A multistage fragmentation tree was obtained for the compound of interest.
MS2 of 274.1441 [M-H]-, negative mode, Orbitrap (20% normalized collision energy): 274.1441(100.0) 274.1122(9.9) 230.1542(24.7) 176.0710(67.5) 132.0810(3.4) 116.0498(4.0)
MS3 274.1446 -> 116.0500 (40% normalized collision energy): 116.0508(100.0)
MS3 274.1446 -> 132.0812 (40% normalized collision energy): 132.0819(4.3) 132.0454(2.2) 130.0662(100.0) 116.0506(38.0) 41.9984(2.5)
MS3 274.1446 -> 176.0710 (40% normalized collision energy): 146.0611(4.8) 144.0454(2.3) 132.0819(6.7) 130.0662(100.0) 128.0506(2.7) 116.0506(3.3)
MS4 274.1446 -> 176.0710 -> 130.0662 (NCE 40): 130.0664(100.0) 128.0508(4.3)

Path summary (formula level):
C16H20NO3- -(C8H14O3)-> C8H6N-
C16H20NO3- -(C7H10O3)-> C9H10N-
C16H20NO3- -(C6H10O)-> C10H10NO2- -(CH2O2)-> C9H8N-
Question: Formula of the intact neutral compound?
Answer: C16H21NO3
Question: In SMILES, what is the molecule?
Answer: CC(C)(C)CC(=O)N1CC(CC(=O)O)c2ccccc21
